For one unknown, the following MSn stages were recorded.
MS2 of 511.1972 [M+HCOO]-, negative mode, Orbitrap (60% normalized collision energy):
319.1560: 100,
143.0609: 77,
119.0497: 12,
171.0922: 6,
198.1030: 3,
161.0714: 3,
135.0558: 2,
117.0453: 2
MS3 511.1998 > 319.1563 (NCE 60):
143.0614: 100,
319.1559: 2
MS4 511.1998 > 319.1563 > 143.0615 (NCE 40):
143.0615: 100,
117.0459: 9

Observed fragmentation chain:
C29H27N4O5- -(C10H8O4)-> C19H19N4O- -(C10H12N2O)-> C9H7N2-
FORMULA: C28H26N4O3
SMILES: O=C(Nc1cccc(C(=O)N2CCC(c3c[nH]c4ncccc34)CC2)c1)C1Cc2ccccc2O1
